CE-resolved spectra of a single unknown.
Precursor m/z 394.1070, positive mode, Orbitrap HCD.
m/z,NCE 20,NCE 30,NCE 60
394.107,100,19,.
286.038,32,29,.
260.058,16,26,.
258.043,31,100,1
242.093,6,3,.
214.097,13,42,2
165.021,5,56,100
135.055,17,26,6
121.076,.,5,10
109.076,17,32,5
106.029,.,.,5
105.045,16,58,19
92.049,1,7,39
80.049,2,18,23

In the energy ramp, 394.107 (C20H17ClN5O2+) starts as the base peak and 165.021 (C8H6ClN2+) ends as it.
Question: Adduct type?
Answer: [M+H]+
Question: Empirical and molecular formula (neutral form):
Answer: C20H16ClN5O2
Question: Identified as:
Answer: 1-{[5-(4-CHLOROPHENYL)-1,2,4-OXADIAZOL-3-YL]METHYL}-N-[(PYRIDIN-3-YL)METHYL]-1H-PYRROLE-2-CARBOXAMIDE
Question: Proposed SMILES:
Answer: O=C(NCc1cccnc1)c1cccn1Cc1noc(-c2ccc(Cl)cc2)n1
